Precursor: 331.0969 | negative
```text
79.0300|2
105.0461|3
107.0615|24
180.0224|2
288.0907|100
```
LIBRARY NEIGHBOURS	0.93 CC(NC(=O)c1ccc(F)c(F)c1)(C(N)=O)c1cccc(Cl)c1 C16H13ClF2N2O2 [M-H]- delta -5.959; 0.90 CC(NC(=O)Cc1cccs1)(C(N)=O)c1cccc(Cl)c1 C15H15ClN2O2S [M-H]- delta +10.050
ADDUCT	[M-H]-
NEUTRAL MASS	332.1040
FORMULA	C16H17ClN4O2
FRAGMENTS	288.0907 C15H15ClN3O-, 107.0615 C6H7N2-
GROUPS	amide; benzene ring; pyrazole; aryl chloride
SMILES	CC(NC(=O)c1cnn2c1CCC2)(C(N)=O)c1cccc(Cl)c1
INSTRUMENT	Bruker timsTOF Pro 2
COLLISION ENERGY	stepped 20/40/60 eV
CCS	181.6
